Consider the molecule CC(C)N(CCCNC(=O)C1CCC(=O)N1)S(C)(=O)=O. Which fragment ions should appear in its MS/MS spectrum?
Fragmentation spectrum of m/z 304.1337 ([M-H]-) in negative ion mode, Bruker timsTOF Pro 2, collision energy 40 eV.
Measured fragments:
(136.0442,1.00) [C4H10NO2S-] (226.1567,0.96) [C11H20N3O2-] (121.0197,0.28) [C3H7NO2S-] (93.9967,0.24) [CH4NO2S-] (170.1301,0.19) [C8H16N3O-] (78.9864,0.15) [CH3O2S-] (105.9965,0.15) [C2H4NO2S-] (184.1092,0.12) [C8H14N3O2-] (82.0296,0.11) [C4H4NO-] (137.0432,0.06) (63.9621,0.04) [O2S-] (109.0387,0.04)
CCS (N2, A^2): 170.9
